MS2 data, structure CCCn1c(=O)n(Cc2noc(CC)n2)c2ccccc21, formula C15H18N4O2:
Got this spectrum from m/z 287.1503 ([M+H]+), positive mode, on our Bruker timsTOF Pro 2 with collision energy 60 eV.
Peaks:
moz = [92.0503,119.0613,129.0457,134.0483,134.0719,146.0719,147.0559,162.0673]
abundance = [22,100,2,8,3,3,8,3]
Collision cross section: 165.1
